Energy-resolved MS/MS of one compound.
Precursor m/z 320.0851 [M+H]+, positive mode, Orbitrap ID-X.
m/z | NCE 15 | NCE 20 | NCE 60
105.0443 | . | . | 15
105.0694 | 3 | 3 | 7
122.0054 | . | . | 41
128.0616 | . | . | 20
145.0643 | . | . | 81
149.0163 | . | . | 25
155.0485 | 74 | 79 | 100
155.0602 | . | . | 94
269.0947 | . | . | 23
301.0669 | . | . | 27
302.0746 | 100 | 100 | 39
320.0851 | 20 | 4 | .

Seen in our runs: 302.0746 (C18H12N3S+) tops the low-energy scan, 155.0485 (C11H7O+) tops the high-energy scan.
Question: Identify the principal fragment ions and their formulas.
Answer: 302.0746 C18H12N3S+; 301.0669 C18H11N3S+; 155.0485 C11H7O+; 149.0163 C7H5N2S+; 128.0616 C10H8+
Question: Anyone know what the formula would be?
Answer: C18H13N3OS
Question: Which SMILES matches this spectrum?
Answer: Cc1ccc2nsnc2c1NC(=O)c1cccc2ccccc12
